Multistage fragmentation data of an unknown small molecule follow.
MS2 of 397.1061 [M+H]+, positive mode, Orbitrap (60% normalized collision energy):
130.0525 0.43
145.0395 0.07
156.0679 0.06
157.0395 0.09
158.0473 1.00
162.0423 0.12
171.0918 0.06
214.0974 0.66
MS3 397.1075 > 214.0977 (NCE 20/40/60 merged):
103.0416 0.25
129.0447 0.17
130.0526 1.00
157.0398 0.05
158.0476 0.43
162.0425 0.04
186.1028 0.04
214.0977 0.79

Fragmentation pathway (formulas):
C20H18ClN4O3+ -(C8H6ClNO2)-> C12H12N3O+
Q: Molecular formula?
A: C20H17ClN4O3
Q: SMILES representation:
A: O=C(Cn1c(=O)cnc2cc(C(=O)NC3CC3)ccc21)Nc1ccc(Cl)cc1
